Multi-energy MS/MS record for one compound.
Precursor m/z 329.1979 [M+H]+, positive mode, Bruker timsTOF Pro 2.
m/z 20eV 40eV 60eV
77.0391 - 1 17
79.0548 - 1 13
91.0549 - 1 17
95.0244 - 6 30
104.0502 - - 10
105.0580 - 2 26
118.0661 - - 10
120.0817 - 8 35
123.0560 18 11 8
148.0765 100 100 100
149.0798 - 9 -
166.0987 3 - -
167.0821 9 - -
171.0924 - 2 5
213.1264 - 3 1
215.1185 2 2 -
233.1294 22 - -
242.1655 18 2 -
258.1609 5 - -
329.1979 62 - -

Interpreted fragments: 242.1655 C15H20N3+, 233.1294 C13H17N2O2+, 148.0765 C9H10NO+, 123.0560 C6H7N2O+, 120.0817 C8H10N+, 105.0580 C7H7N+, 104.0502 C7H6N+, 95.0244 C4H3N2O+. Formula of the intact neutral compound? C18H24N4O2. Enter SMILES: CCn1cc(C2CN(C(=O)c3ccc(N(C)C)cc3)CCO2)cn1. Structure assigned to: 4-[2-(1-ethyl-1H-pyrazol-4-yl)morpholine-4-carbonyl]-N,N-dimethylaniline.
